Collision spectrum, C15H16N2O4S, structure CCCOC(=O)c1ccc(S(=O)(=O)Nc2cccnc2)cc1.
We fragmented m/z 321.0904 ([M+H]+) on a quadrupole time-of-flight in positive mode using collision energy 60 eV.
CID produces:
{94.0529, 100} C5H6N2+
{67.0420, 72}
{93.0452, 23} C5H5N2+
CCS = 184.6
